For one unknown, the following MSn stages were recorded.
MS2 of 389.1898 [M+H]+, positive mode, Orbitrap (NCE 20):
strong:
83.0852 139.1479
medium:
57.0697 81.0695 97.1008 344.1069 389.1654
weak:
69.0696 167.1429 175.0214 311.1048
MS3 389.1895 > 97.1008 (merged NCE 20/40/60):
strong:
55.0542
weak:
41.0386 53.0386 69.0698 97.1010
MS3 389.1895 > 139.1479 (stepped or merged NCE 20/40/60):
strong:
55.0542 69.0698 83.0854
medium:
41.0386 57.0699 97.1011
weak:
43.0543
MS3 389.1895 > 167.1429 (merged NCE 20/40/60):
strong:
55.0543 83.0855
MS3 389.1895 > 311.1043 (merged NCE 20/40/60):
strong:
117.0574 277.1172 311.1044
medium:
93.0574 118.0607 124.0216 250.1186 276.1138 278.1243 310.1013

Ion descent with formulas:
C21H29N2O3S+ -(C14H16N2O3S)-> C7H13+
C21H29N2O3S+ -(C11H10N2O3S)-> C10H19+
C21H29N2O3S+ -(C10H10N2O2S)-> C11H19O+
Which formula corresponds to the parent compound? C21H28N2O3S
In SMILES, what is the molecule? CCCCC1CCC(C(=O)NNS(=O)(=O)c2ccc3ccccc3c2)CC1
Name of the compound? 4-butyl-N'-naphthalen-2-ylsulfonylcyclohexane-1-carbohydrazide
